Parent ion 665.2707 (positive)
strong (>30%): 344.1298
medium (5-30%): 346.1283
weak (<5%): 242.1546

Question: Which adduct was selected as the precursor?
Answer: [2M+Na]+
Question: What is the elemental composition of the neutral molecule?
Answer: C17H23NO3S
Question: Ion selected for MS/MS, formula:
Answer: C34H46N2NaO6S2+
Question: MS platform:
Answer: Bruker timsTOF Pro 2
Question: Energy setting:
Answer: stepped 20/40/60 eV
Question: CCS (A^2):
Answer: 250.1
